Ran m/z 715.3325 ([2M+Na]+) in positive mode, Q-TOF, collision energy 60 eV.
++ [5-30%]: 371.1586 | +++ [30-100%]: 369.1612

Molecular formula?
C19H26N2O2S
